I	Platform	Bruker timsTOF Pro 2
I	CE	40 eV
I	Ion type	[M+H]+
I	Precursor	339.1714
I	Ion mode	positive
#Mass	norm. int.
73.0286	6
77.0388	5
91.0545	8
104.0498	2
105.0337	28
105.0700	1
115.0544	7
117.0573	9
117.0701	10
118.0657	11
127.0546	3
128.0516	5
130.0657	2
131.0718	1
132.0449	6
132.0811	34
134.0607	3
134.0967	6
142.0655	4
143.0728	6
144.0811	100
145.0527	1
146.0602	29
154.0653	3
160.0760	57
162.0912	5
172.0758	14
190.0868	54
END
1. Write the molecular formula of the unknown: C20H22N2O3
2. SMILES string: O=C(c1ccccc1N1CCOCC1)N1CCOc2ccccc2C1
